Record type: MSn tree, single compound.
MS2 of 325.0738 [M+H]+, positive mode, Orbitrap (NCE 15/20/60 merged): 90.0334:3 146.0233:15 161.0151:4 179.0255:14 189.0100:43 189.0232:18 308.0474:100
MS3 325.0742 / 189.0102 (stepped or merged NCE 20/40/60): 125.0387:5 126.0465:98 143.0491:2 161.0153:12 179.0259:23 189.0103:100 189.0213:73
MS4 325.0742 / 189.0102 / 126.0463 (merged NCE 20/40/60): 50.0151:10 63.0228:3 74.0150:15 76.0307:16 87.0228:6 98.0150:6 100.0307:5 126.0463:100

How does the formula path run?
C18H14ClN2O2+, minus C7H8N2O gives C11H6ClO+, minus CClO gives C10H6+
formula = C18H13ClN2O2
smiles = NC(=O)c1ccccc1NC(=O)c1cccc2c(Cl)cccc12
